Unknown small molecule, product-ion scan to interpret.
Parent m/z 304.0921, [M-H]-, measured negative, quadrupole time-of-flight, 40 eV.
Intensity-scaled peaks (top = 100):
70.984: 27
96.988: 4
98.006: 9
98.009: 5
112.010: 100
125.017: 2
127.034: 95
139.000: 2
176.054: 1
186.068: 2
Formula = C15H16FN3OS
Groups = amide, benzene ring, aryl fluoride
Smiles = CNc1snc(C)c1C(=O)NC1CC1c1cccc(F)c1
Name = N-[2-(3-fluorophenyl)cyclopropyl]-3-methyl-5-(methylamino)-1,2-thiazole-4-carboxamide
